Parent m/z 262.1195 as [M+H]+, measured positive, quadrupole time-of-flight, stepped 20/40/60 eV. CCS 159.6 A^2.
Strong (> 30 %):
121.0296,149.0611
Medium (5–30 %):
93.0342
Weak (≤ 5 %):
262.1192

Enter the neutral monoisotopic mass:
261.1113
Formula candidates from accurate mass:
C8H18F3N3OS (-0.2 ppm), C13H15N3O3 (+3.4 ppm), C8H16ClN7O (+6.7 ppm); 15 CHNOPSFCl formulas within 10 ppm
Proposed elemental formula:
C13H15N3O3
What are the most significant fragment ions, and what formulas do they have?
149.0611 C9H9O2+, 121.0296 C7H5O2+, 93.0342 C6H5O+
Q: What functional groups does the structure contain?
amide; benzene ring
Structure, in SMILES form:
O(CC)c1ccc(C(=O)Nc2nonc2CC)cc1
